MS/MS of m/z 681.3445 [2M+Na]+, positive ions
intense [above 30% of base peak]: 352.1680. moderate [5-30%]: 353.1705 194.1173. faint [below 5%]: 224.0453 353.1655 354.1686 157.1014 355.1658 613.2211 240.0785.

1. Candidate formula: C15H27N3O3S
2. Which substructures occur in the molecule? methoxy, sulfonamide, pyrazole
3. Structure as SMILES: CCn1nc(C)c(S(=O)(=O)N(C)C2CCC(OC)CC2)c1C
4. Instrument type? Bruker timsTOF Pro 2
5. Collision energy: 60 eV
6. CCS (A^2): 267.4
